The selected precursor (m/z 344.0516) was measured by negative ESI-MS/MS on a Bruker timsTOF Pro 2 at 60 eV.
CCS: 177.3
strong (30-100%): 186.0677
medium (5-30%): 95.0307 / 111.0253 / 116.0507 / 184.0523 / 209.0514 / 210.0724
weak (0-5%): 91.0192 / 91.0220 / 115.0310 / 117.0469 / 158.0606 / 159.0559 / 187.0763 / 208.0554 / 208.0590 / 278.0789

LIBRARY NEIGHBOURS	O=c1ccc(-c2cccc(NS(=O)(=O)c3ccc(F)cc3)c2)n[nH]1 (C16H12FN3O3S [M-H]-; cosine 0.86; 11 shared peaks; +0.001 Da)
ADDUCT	[M-H]-
FORMULA	C16H12FN3O3S
GROUPS	aniline nitrogen, sulfonamide, benzene ring, aryl fluoride
SMILES	O=c1ccc(-c2cccc(NS(=O)(=O)c3cccc(F)c3)c2)n[nH]1
